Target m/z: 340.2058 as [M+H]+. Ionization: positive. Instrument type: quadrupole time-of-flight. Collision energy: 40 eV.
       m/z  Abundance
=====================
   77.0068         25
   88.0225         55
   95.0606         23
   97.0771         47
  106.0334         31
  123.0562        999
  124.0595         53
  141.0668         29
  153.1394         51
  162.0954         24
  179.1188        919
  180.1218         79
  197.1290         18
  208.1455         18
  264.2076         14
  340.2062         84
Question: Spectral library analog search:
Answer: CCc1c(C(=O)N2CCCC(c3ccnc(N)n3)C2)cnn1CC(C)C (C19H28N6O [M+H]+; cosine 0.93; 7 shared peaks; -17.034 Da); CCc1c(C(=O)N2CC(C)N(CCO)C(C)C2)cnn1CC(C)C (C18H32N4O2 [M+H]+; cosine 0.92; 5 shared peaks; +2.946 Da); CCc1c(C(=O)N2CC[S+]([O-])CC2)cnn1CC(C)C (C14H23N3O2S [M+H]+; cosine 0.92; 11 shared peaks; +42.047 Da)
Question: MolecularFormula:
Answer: C17H29N3O2S
Question: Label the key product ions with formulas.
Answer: 179.1188 C10H15N2O+; 153.1394 C9H17N2+; 123.0562 C6H7N2O+; 97.0771 C5H9N2+; 88.0225 C3H6NS+
Question: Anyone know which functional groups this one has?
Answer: amide; pyrazole
Question: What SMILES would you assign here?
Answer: CCc1c(C(=O)N2CCS(=O)C(C)(C)CC2)cnn1CC(C)C
Question: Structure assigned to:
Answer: 4-[5-ethyl-1-(2-methylpropyl)-1H-pyrazole-4-carbonyl]-7,7-dimethyl-1lambda4,4-thiazepan-1-one
